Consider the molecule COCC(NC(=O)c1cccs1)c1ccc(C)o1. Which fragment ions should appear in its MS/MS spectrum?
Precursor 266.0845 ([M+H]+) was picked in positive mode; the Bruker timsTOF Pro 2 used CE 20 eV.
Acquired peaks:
97.065=12 C6H9O+ / 109.064=14 C7H9O+ / 110.990=22 C5H3OS+ / 111.081=8 C7H11O+ / 139.076=100 C8H11O2+ / 152.017=8 C7H6NOS+ / 184.045=6
CCS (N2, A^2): 157.7
